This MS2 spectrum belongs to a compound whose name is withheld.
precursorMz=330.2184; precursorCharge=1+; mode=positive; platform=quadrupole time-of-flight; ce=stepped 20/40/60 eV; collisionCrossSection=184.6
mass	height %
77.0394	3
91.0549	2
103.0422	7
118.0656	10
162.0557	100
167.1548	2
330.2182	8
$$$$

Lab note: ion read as [M+H]+, so M = 330.2184 - 1.0073 = 329.2111 Da.
A 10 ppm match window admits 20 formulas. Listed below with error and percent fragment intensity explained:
C12H27N9S +0.3 ppm, 17%
C19H27N3O2 +2.4 ppm, 97%
C14H25F2N7 -8.6 ppm, 17%
C17H26F3N3 +9.8 ppm, 17%
Taking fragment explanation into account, C19H27N3O2 ranks highest (+2.4 ppm; RDBE 8).
Observed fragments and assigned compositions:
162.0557 C9H8NO2+, loss of C10H20N2
118.0656 C8H8N+, loss of C11H20N2O2
103.0422 C7H5N+, loss of C12H23N2O2
77.0394 C6H5+, loss of C13H23N3O2; phenyl
Fragments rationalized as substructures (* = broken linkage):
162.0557 *Cc1ccc2c(c1)oc(=O)n2C
Result: 3-methyl-6-({4-methyl-1,4-diazaspiro[5.5]undecan-1-yl}methyl)-2,3-dihydro-1,3-benzoxazol-2-one | C19H27N3O2 | CN1CCN(Cc2ccc3c(c2)oc(=O)n3C)C2(CCCCC2)C1
